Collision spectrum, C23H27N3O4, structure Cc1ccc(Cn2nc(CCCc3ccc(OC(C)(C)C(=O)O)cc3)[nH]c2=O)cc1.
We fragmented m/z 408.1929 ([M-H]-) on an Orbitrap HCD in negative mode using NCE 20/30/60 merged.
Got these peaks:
mz[85.0290]=84
mz[97.0277]=428
mz[112.0149]=62
mz[119.0498]=353
mz[322.1548]=999
mz[408.1915]=153
